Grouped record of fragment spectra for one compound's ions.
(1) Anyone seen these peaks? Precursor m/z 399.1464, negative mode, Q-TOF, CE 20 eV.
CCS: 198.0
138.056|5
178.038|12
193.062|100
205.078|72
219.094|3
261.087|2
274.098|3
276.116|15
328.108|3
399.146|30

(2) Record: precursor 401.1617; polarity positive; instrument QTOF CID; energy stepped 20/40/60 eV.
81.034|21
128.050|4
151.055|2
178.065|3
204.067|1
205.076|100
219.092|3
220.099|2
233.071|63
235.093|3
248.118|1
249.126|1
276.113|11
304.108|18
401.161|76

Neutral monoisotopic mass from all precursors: 400.1537 from 399.1464 as [M-H]-, 400.1544 from 401.1617 as [M+H]+.
Chemical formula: C23H20N4O3
Can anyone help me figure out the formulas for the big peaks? from the [M-H]- precursor, 276.116 C17H14N3O-; 205.078 C14H9N2-; 193.062 C9H9N2O3-; 178.038 C8H6N2O3-; 138.056 C7H8NO2-
Tentative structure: CN(CC(=O)NCc1ccco1)C(=O)c1cc(-c2cccnc2)nc2ccccc12
